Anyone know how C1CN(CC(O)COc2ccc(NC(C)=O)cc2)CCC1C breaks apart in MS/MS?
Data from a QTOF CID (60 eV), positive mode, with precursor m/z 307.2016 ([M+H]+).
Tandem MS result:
strong (>30%): 94.0657 98.0969 112.1128
medium (5-30%): 69.0703 70.0655 77.0388 80.0496 82.0650 84.0808 92.0498 96.0814 103.0544 108.0448 110.0971 120.0816 122.0609 124.1126 138.1289 140.1439
weak (<5%): 93.0572
CCS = 177.5
